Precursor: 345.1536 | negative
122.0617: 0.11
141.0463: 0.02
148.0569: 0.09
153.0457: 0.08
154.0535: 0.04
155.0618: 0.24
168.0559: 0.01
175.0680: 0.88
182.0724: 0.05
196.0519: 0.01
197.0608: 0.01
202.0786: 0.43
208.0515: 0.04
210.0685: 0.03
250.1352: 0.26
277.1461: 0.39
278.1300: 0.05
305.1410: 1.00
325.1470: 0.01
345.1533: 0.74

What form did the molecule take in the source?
[M-H]-
What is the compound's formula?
C18H20F2N4O
Label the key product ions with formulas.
305.1410 C18H17N4O-, 278.1300 C17H16N3O-, 277.1461 C17H17N4-, 202.0786 C11H9FN3-, 175.0680 C10H8FN2-, 155.0618 C10H7N2-, 153.0457 C10H5N2-, 122.0617 C7H8NO-
Which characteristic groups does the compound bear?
urea, benzene ring, pyrazole
Candidate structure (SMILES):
Cc1ccccc1-n1ncc(NC(=O)NC23CCCC2C3)c1C(F)F
Instrument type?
Bruker timsTOF Pro 2
Collision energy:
stepped 20/40/60 eV
CCS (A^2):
197.4
